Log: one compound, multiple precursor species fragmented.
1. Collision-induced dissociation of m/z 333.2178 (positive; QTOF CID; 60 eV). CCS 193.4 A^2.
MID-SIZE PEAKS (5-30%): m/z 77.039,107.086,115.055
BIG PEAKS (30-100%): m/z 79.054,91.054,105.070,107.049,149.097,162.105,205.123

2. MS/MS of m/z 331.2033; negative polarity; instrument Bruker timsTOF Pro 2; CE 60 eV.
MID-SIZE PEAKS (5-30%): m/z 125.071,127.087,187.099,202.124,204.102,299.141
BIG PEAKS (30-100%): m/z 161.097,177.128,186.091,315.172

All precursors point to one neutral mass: 332.2105 from 333.2178 as [M+H]+; 332.2106 from 331.2033 as [M-H]-.
{"formula": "C19H28N2O3", "fragments": "from the [M+H]+ precursor, 205.123 C13H17O2+; 162.105 C11H14O+; 115.055 C9H7+; 105.070 C8H9+; 91.054 C7H7+", "smiles": "CC(C)c1cc(C(C)C)cc(C(=O)NC2CCC(=O)N(C)C2)c1O"}
